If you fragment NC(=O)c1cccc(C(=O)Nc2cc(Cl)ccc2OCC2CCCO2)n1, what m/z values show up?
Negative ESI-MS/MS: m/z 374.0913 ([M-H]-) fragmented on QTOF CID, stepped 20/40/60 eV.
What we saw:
strong (>30%): 167.986 [C7H3ClNO2-] 247.027 [C12H8ClN2O2-] 331.085 [C17H16ClN2O3-] 374.092 [C18H17ClN3O4-]
medium (5-30%): 229.015
weak (<5%): 210.046 246.020 272.027
